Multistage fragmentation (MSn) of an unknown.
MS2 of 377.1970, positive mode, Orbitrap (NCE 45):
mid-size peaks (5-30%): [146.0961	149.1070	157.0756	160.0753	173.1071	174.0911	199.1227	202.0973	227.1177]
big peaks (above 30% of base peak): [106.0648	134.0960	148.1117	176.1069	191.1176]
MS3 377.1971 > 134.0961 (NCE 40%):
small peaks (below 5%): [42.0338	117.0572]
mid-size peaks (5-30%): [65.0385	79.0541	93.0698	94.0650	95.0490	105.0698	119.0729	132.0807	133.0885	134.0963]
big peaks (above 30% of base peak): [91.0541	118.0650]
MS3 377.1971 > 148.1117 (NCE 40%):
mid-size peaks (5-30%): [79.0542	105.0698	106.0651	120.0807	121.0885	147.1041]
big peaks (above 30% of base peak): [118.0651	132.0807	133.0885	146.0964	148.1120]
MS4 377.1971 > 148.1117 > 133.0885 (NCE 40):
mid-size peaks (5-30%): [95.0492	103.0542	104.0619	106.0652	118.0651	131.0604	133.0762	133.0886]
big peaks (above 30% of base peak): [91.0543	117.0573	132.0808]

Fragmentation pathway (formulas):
C22H25N4O2+ -(C13H13N3O2)-> C9H12N+
C22H25N4O2+ -(C12H11N3O2)-> C10H14N+ -(CH3)-> C9H11N+
What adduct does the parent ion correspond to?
[M+H]+
Formula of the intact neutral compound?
C22H24N4O2
Record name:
4-(5-{2-[3-(dimethylamino)phenyl]ethyl}-1,2,4-oxadiazol-3-yl)-1-phenylpyrrolidin-2-one
Assigned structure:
CN(C)c1cccc(CCc2nc(C3CC(=O)N(c4ccccc4)C3)no2)c1
